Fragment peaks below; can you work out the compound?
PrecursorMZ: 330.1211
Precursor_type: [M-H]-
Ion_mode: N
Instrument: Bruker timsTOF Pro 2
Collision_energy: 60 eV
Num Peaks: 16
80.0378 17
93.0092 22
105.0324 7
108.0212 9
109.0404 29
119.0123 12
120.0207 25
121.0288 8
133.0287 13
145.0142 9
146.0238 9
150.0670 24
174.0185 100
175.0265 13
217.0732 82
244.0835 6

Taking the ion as [M-H]-, the neutral mass is 330.1211 + 1.0073 = 331.1284 Da.
52 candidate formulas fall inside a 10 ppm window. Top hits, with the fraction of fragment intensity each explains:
C15H17N5O4 +1.0 ppm, 100%
C13H14FN9O -6.5 ppm, 100%
C15H17F4N3O -7.2 ppm, 100%
Tied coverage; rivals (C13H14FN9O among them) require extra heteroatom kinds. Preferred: C15H17N5O4, +1.0 ppm, RDBE 10.
So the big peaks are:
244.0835 C11H10N5O2-, loss of C4H6O2
150.0670 C7H8N3O-, loss of C8H8N2O3
120.0207 C5H2N3O-, loss of C10H14N2O3
109.0404 C5H5N2O-, loss of C10H11N3O3
93.0092 C4HN2O-, loss of C11H15N3O3
80.0378 C4H4N2-, loss of C11H12N3O4
Name: 5-{[1-(3-cyclopropyl-1,2,4-oxadiazol-5-yl)-2-methylpropyl]carbamoyl}pyrazine-2-carboxylic acid; Formula: C15H17N5O4; SMILES: C1CC1c1noc(C(NC(=O)c2cnc(C(=O)O)cn2)C(C)C)n1
Note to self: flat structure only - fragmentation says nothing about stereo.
